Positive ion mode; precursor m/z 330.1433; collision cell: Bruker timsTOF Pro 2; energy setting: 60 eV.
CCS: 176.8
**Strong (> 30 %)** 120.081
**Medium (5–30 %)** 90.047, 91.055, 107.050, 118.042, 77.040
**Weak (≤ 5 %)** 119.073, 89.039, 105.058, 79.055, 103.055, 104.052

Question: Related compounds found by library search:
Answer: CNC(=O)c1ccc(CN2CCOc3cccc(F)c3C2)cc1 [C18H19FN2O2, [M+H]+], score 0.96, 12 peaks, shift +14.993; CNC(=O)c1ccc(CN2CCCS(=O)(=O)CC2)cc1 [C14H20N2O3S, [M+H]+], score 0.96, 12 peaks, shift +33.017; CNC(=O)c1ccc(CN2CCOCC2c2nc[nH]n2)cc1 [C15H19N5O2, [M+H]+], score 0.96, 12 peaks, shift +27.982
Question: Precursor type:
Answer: [M+H]+
Question: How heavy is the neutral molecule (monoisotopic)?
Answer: 329.1351
Question: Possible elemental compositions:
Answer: C15H18F3N3O2 (+2.8 ppm), C10H16F5N7 (-8.2 ppm), C14H26ClF2NOS (-9.6 ppm); 48 CHNOPSFCl formulas within 10 ppm
Question: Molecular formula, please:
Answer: C15H18F3N3O2
Question: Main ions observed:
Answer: 119.073 C8H9N+, 91.055 C7H7+
Question: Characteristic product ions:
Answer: 91.055 = benzyl/tropylium
Question: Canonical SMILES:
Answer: CNC(=O)c1ccc(CN2CC(C(N)=O)C(C(F)(F)F)C2)cc1
